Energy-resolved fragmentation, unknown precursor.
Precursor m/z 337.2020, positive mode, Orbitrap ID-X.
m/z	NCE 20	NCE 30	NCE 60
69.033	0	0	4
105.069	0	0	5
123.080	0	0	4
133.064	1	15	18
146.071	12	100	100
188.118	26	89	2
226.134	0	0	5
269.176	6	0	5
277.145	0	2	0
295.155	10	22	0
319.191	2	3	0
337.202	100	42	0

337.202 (C20H25N4O+) is most intense at low collision energy but is overtaken by 146.071 (C8H8N3+) at high collision energy.
Q: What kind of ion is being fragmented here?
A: [M+H]+
Q: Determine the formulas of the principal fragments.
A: 295.155 C17H19N4O+; 188.118 C11H14N3+; 146.071 C8H8N3+; 133.064 C9H9O+
Q: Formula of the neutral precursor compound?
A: C20H24N4O
Q: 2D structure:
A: Cc1cc(C)cc(C(=O)NCCc2nc3cccnc3n2C(C)C)c1
Q: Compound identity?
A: 3,5-DIMETHYL-N-{2-[3-(PROPAN-2-YL)-3H-IMIDAZO[4,5-B]PYRIDIN-2-YL]ETHYL}BENZAMIDE
